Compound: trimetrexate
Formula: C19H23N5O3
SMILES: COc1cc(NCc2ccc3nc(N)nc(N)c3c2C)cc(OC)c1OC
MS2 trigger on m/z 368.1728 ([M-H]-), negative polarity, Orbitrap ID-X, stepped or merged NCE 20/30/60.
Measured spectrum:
mz = [137.0110, 152.0347, 167.0579, 182.0812, 185.0821, 186.0900, 368.1712];
h = [7, 100, 69, 10, 71, 8, 46];
